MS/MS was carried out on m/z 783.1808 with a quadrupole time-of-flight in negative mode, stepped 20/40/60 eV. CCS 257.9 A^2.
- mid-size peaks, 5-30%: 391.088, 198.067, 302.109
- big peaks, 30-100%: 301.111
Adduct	[2M-H]-
Formula	C20H16N4O3S
Smiles	c1ccc2nc(C(C)SCC(=O)O)n3nc(-c4ccccc4)c(=O)nc3c2c1
